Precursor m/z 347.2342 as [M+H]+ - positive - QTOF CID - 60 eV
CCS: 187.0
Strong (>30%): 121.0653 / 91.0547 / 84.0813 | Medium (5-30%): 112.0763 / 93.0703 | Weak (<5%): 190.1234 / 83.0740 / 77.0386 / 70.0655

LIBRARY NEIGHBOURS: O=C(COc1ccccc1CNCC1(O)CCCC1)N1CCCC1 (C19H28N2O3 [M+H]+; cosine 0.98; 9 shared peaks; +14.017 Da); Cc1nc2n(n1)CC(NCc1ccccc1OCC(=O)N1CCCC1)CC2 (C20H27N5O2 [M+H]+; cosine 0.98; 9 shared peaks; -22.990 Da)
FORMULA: C20H30N2O3
FRAGMENTS: 121.0653 C8H9O+, 91.0547 C7H7+, 84.0813 C5H10N+
RDBE: 7
SMILES: O=C(COc1ccccc1CNCC1(O)CCCCC1)N1CCCC1
NAME: 2-[2-({[(1-hydroxycyclohexyl)methyl]amino}methyl)phenoxy]-1-(pyrrolidin-1-yl)ethan-1-one
